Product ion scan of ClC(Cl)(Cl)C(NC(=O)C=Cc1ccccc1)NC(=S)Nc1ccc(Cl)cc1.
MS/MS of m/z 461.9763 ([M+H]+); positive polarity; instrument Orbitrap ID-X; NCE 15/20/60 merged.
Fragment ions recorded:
(317.0511 56),(275.9750 26) C11H9Cl3NO+,(187.0092 205) C7H8ClN2S+,(169.9827 74) C7H5ClNS+,(148.0755 189) C9H10NO+,(145.9325 20) C2H3Cl3N+,(131.0489 999) C9H7O+,(128.0259 63) C6H7ClN+,(103.0539 460) C8H7+
